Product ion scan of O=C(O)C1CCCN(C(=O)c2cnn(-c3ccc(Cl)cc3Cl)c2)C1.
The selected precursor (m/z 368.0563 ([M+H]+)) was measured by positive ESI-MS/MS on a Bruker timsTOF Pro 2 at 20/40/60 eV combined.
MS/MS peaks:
Dominant (> 30 %): 238.9778 [C10H5Cl2N2O+]. Intermediate (5–30 %): 368.0573 [C16H16Cl2N3O3+] / 176.0140 / 171.9724 / 183.9721 / 350.0464 [C16H14Cl2N3O2+] / 210.9829 [C9H5Cl2N2+]. Minor (≤ 5 %): 204.0084 / 211.9667 / 112.0762 [C6H10NO+].
CCS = 184.9
